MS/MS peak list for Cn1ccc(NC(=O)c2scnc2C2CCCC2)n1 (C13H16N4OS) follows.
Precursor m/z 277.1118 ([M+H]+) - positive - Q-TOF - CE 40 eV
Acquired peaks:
strong (>30%): 154.069 [C8H12NS+] 124.051 [C5H6N3O+]
medium (5-30%): 98.007 [C4H4NS+] 112.022 [C5H6NS+] 162.038 [C9H8NS+] 125.046 108.056 [C5H6N3+] 180.049 [C9H10NOS+] 260.086 [C13H14N3OS+] 91.055 96.056 [C4H6N3+] 152.054 [C8H10NS+] 135.027 [C8H7S+] 118.066
weak (<5%): 86.007 [C3H4NS+]
